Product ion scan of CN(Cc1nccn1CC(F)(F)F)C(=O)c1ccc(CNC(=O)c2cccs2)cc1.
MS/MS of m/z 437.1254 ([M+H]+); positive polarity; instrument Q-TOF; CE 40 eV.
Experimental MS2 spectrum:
No. | M/Z | rel_int (%)
1 | 110.9907 | 12
2 | 132.0452 | 5
3 | 163.0484 | 23
4 | 216.0481 | 2
5 | 244.0431 | 100
